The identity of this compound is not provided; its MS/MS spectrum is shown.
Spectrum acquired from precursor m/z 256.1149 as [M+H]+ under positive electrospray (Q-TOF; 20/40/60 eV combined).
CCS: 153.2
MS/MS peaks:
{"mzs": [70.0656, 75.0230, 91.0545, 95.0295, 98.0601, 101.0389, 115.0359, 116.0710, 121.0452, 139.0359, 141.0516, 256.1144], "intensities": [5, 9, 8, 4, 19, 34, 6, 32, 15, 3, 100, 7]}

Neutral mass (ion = [M+H]+): 256.1149 - 1.0073 = 255.1076 Da.
For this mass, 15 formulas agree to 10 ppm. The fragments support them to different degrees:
C8H21N3O2S2 +0.4 ppm, 60%
C8H13N7O3 -1.4 ppm, 45%
C13H15F2NO2 +2.1 ppm, 100%
C7H17N3O7 +3.8 ppm, 60%
C6H12F3N7O +8.2 ppm, 81%
Highest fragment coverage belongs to C13H15F2NO2, which deviates by +2.1 ppm and has RDBE 6.
Breaking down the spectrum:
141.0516 C8H7F2+, loss of C5H9NO2
121.0452 C8H6F+, loss of C5H10FNO2
116.0710 C5H10NO2+, loss of C8H6F2
115.0359 C6H5F2+, loss of C7H11NO2
101.0389 C8H5+, loss of C5H11F2NO2
98.0601 C5H8NO+, loss of C8H8F2O
91.0545 C7H7+, loss of C6H9F2NO2; benzyl/tropylium
75.0230 C6H3+, loss of C7H13F2NO2
70.0656 C4H8N+, loss of C9H8F2O2; pyrrolinium (proline/pyrrolidine immonium)
Likely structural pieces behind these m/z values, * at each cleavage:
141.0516 *C(C)c1ccc(F)c(F)c1
116.0710 *N1CCC(C(=O)O)C1
115.0359 *c1ccc(F)c(F)c1
98.0601 *C(=O)C1CCN(*)C1
Correct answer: CC(c1ccc(F)c(F)c1)N1CCC(C(=O)O)C1 with formula C13H15F2NO2
